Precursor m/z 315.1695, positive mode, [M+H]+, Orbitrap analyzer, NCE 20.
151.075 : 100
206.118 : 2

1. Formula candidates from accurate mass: C8H20F2N8O3 (-1.3 ppm), C11H19FN8O2 (+2.3 ppm), C18H22N2O3 (-2.6 ppm); 17 CHNOPSFCl formulas within 5 ppm
2. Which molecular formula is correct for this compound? C18H22N2O3
3. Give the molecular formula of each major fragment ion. 151.075 C9H11O2+
4. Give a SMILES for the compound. COc1cccc(CN2CC(Oc3ccnc(C)c3)C2)c1OC
